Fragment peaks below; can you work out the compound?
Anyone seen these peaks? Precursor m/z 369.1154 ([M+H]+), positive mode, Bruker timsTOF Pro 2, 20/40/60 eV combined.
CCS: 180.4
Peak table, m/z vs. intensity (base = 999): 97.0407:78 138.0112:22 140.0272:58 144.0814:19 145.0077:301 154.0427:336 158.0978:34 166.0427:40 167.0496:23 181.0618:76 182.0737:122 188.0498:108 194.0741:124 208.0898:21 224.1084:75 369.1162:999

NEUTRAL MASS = 368.1074
FRAGMENTS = 194.0741 C9H12N3S+, 182.0737 C10H13ClN+, 166.0427 C7H8N3S+, 158.0978 C11H12N+, 154.0427 C6H8N3S+, 140.0272 C5H6N3S+
FORMULA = C16H21ClN4O2S
RDBE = 8
GROUPS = aniline nitrogen, sulfonamide, benzene ring, piperazine, pyrazole, aryl chloride
SMILES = Cn1nccc1S(=O)(=O)N1CCN(c2ccc(Cl)cc2)CC1(C)C
